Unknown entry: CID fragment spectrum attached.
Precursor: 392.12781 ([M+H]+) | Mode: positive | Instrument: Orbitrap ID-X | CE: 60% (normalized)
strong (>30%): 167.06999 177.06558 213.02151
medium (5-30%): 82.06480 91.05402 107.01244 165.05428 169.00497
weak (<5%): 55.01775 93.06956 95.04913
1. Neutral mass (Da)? 391.1202
2. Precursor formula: C18H22N3O5S+
3. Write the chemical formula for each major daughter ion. 213.02151 C9H9O4S+, 107.01244 C6H3O2+, 82.06480 C5H8N+
4. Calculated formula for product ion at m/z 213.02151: C9H9O4S+
5. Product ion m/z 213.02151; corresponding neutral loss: C9H13N3O
6. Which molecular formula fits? C18H21N3O5S
7. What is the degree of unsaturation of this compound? 10
8. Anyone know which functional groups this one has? sulfonamide; benzene ring; piperidine
9. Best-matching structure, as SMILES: C1CCOc2ccc(S(=O)(=O)N3CCCC(Oc4cnccn4)C3)cc2O1
